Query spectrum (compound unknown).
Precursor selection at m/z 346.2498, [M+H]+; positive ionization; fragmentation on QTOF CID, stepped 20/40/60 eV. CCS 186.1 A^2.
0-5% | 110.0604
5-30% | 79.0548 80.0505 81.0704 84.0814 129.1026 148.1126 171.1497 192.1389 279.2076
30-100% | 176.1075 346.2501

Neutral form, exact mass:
345.2416
Calculated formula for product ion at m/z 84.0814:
C5H10N+
Write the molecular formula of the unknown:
C20H31N3O2
Which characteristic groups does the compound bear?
amide, tertiary amine, morpholine, pyrrolidine
SMILES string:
CC1CN(C(=O)C2CCC(n3cccc3)CC2)CC1N1CCOCC1
